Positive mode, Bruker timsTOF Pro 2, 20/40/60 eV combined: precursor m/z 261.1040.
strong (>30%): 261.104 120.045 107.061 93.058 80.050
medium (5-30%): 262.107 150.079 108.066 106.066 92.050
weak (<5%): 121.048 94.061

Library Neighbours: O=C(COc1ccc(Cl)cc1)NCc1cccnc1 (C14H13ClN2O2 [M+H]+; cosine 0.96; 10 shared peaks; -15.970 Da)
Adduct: [M+H]+
Formula: C14H13FN2O2
Precursor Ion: C14H14FN2O2+
Smiles: O=C(COc1ccccc1F)NCc1ccncc1
